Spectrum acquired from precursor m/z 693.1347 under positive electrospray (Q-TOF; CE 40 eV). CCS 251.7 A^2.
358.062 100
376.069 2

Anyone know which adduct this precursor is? [2M+Na]+
Formula: C18H13N3O2S
